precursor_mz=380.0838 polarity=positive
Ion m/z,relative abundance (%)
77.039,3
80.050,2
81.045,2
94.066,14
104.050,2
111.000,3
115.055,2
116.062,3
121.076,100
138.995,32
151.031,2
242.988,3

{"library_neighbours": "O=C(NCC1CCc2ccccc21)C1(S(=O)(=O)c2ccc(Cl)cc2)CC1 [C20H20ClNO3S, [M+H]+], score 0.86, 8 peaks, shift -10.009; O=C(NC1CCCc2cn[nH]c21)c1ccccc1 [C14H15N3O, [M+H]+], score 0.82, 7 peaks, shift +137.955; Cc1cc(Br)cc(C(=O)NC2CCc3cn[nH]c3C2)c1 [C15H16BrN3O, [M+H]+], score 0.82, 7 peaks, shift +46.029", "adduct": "[M+H]+", "formula": "C17H18ClN3O3S", "smiles": "O=C(NC1CCc2[nH]ncc2C1)C1(S(=O)(=O)c2ccc(Cl)cc2)CC1", "instrument": "Bruker timsTOF Pro 2", "collision_energy": "40 eV", "ccs": "186.6"}
